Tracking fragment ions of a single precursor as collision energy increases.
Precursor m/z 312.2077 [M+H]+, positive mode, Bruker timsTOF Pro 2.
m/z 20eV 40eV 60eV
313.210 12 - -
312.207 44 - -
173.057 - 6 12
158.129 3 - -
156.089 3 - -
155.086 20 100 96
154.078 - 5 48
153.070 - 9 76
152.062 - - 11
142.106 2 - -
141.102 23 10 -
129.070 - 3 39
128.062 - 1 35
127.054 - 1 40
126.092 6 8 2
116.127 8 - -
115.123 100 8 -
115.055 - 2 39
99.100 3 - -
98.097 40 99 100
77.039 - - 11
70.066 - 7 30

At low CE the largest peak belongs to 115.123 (C6H15N2+); by high CE, 98.097 (C6H12N+) is largest.
1. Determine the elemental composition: C19H25N3O
2. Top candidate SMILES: CC(NC(=O)NC1CCCN(C)C1)c1cccc2ccccc12
3. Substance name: 3-(1-methylpiperidin-3-yl)-1-[1-(naphthalen-1-yl)ethyl]urea
